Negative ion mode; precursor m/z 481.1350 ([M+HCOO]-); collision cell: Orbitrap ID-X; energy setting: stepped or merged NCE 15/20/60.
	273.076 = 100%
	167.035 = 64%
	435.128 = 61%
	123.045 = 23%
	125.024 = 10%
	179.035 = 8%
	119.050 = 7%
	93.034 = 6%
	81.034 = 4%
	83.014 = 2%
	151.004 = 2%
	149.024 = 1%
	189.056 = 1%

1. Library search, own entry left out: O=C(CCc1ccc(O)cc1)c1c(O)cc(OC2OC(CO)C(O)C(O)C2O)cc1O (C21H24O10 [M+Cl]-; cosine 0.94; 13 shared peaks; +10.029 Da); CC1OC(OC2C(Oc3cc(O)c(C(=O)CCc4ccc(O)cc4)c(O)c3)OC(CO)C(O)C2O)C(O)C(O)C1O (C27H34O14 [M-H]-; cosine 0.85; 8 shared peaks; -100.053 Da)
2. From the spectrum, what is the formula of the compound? C21H24O10
3. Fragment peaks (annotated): 435.128 C21H23O10-; 273.076 C15H13O5-; 179.035 C9H7O4-; 167.035 C8H7O4-; 125.024 C6H5O3-; 123.045 C7H7O2-; 119.050 C8H7O-; 93.034 C6H5O-
4. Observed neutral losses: CH2O2 (formic acid from the adduct) to 435.128
5. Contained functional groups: ketone, phenol, alcohol, glycoside, benzene ring
6. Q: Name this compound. Phlorizin
7. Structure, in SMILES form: O=C(CCc1ccc(O)cc1)c1c(O)cc(O)cc1OC1OC(CO)C(O)C(O)C1O
